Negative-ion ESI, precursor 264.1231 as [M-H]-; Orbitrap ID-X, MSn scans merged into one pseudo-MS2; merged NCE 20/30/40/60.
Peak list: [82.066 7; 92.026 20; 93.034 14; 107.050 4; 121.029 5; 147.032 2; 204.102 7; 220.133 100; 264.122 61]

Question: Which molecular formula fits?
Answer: C14H19NO4
Question: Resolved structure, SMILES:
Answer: COc1cccc(C(=O)NC(CC(C)C)C(=O)O)c1
Question: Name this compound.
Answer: N-(3-methoxybenzoyl)leucine
